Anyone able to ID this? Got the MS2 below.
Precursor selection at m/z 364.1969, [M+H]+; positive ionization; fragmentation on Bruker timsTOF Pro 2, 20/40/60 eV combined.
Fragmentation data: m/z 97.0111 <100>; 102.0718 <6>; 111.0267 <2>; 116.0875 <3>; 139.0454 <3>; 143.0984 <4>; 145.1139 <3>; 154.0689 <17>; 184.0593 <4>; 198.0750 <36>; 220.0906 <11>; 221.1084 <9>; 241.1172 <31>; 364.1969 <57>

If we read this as [M+H]+, the neutral should be 364.1969 - 1.0073 = 363.1896 Da.
A 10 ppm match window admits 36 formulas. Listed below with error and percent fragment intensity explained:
C18H26FN5S +0.9 ppm, 96%
C15H27F2N5OS -2.2 ppm, 91%
C17H31ClFN3S -4.1 ppm, 91%
C15H30FN5S2 -8.4 ppm, 91%
C18H26FN5S is favoured by the fragmentation data (+0.9 ppm; RDBE 8).
Explaining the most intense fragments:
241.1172 C12H18FN2S+, loss of C6H9N3
198.0750 C10H13FNS+, loss of C8H14N4
184.0593 C9H11FNS+, loss of C9H16N4
154.0689 C8H12NS+, loss of C10H15FN4
143.0984 C7H12FN2+, loss of C11H15N3S
102.0718 C5H9FN+, loss of C13H18N4S
97.0111 C5H5S+, loss of C13H22FN5
Q: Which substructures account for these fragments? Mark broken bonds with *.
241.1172 *CN(C)CC1CC(F)CN1Cc1cccs1
198.0750 *CC1CC(F)CN1Cc1cccs1
184.0593 *C1CC(F)CN1Cc1cccs1
97.0111 *Cc1cccs1
In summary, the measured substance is Cc1nnc(CN(C)CC2CC(F)CN2Cc2cccs2)n1C1CC1, of composition C18H26FN5S.
